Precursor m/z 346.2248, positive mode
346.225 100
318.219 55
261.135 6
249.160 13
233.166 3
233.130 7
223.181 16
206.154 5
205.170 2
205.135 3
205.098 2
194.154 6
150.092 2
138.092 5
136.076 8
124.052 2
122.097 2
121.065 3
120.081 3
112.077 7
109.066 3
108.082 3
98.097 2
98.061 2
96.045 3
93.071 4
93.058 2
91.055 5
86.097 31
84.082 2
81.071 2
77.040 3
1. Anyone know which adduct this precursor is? [M+H]+
2. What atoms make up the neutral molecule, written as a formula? C18H27N5O2
3. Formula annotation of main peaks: 249.160 C14H21N2O2+; 223.181 C13H23N2O+; 86.097 C5H12N+
4. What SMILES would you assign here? CCn1nncc1C(=O)N1CCC2(CC1)CC2C(=O)N1CCCCC1
5. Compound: 6-(1-ethyl-1H-1,2,3-triazole-5-carbonyl)-1-(piperidine-1-carbonyl)-6-azaspiro[2.5]octane
6. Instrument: Bruker timsTOF Pro 2
7. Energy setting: stepped 20/40/60 eV
8. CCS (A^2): 184.7
